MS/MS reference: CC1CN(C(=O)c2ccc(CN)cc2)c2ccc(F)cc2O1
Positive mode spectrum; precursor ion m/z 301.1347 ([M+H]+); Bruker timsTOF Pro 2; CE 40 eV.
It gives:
> 30 % | 134.061 [C8H8NO+]
5–30 % | 166.067 [C9H9FNO+]; 116.050; 106.066 [C7H8N+]; 105.034 [C7H5O+]; 89.039; 79.055
≤ 5 % | 138.036 [C7H5FNO+]; 118.042; 91.055 [C7H7+]; 77.039
